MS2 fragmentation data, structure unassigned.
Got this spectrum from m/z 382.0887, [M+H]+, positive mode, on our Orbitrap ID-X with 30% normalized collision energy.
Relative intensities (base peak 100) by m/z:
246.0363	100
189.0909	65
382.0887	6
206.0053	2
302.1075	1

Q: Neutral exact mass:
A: 381.0817
Q: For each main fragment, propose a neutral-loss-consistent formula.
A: 246.0363 C8H12N3O2S2+; 189.0909 C12H13O2+
Q: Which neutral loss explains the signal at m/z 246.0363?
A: C8H8O2
Q: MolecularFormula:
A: C16H19N3O4S2
Q: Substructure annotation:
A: sulfonamide; benzene ring; pyrrolidine; thiazole
Q: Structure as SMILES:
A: Cc1nc(N2CCCC2c2ccc3c(c2)OCCO3)sc1S(N)(=O)=O
